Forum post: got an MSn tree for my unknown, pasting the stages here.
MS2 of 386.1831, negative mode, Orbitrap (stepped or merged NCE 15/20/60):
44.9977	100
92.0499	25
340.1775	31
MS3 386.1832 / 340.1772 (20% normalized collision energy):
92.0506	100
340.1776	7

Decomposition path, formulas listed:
C19H24N5O4-, minus CH2O2 gives C18H22N5O2-
Question: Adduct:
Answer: [M+HCOO]-
Question: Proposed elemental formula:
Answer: C18H23N5O2
Question: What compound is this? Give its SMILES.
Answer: CCCOc1nccnc1N1CCC(NC(=O)Cc2cccnc2)C1
Question: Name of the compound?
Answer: N-[1-(3-PROPOXYPYRAZIN-2-YL)PYRROLIDIN-3-YL]-2-(PYRIDIN-3-YL)ACETAMIDE
